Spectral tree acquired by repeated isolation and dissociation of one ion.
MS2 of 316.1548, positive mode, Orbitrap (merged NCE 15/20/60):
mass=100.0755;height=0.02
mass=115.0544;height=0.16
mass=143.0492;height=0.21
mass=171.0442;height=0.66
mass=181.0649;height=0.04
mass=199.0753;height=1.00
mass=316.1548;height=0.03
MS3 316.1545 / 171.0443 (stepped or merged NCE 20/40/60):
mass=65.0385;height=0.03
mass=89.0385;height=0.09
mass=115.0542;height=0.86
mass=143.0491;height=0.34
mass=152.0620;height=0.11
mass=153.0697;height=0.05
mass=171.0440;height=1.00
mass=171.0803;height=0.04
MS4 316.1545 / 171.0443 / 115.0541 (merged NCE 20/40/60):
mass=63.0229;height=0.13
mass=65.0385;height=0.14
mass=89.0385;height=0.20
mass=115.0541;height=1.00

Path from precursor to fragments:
C18H22NO4+, minus C7H15NO2 gives C11H7O2+, minus C2O2 gives C9H7+
Adduct: [M+H]+
Formula: C18H21NO4
Smiles: CCOc1ccc2ccccc2c1C(=O)N1CC(O)CC(O)C1
